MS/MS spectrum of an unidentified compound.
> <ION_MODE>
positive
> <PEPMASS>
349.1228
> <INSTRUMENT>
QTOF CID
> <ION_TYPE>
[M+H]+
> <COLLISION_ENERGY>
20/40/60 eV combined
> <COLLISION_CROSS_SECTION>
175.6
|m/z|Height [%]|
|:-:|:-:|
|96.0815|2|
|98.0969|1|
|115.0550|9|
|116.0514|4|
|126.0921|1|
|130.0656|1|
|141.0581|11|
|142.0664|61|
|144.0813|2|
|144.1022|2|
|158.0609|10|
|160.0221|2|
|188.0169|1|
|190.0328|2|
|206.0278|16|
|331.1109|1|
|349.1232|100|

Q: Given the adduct [M+H]+, what is the neutral mass? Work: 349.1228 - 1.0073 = 348.1155 Da.
Accurate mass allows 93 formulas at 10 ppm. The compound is C17H20N2O4S (+3.3 ppm, 9 rings plus double bonds).
Interpreting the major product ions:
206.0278 C10H8NO2S+, loss of C7H13NO2
142.0664 C10H8N+, loss of C7H13NO4S
116.0514 C5H10NS+, loss of C12H11NO4
Structural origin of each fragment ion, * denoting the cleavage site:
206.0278 *S(=O)(=O)c1c(C)ccc2cccnc12
142.0664 *c1c(C)ccc2cccnc12
The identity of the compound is Cc1ccc2cccnc2c1S(=O)(=O)N1CCC(C(=O)O)C(C)C1, formula C17H20N2O4S.
